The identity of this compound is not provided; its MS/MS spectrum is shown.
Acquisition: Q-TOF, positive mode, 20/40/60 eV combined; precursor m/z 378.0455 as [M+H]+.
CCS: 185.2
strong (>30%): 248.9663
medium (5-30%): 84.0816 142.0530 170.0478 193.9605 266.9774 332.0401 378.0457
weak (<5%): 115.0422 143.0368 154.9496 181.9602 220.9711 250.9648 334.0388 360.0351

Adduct [M+H]+ -> M = 378.0455 - 1.0073 = 377.0382 Da
Elemental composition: C16H16BrN3O3, +1.9 ppm, RDBE 10.
Interpretation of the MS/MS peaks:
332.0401 C15H15BrN3O+, loss of formic acid (or H2O + CO) (CH2O2)
248.9663 C10H6BrN2O+, loss of C6H11NO2
170.0478 C10H6N2O+, loss of C6H11BrNO2
142.0530 C9H6N2+, loss of C7H11BrNO3
84.0816 C5H10N+, loss of C11H7BrN2O3; tetrahydropyridinium (piperidine type)
The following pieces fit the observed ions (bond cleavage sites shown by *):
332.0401 *C1CCCCN1C(=O)c1cn(-c2ccc(Br)cc2)cn1
248.9663 *C(=O)c1cn(-c2ccc(Br)cc2)cn1
170.0478 *C(=O)c1cn(-c2ccc(*)cc2)cn1
142.0530 *c1ccc(-n2cnc(*)c2)cc1
Result: 1-[1-(4-bromophenyl)-1H-imidazole-4-carbonyl]piperidine-2-carboxylic acid | C16H16BrN3O3 | O=C(O)C1CCCCN1C(=O)c1cn(-c2ccc(Br)cc2)cn1
